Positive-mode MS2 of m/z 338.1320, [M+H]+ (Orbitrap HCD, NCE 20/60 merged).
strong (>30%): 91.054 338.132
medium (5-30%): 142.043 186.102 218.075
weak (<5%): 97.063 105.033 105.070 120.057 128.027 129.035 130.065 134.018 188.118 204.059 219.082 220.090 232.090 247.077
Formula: C19H19N3OS
Smiles: Cn1c(CCc2ccccc2)nnc1SCC(=O)c1ccccc1
